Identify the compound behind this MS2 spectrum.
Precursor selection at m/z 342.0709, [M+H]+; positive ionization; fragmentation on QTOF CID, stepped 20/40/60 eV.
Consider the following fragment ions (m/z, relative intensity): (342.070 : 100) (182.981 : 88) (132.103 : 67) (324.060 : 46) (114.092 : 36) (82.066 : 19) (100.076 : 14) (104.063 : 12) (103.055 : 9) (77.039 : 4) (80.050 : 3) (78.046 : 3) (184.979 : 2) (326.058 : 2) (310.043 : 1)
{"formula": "C15H20BrNO3", "smiles": "COC1CC(CO)N(C(=O)Cc2ccc(C)c(Br)c2)C1"}
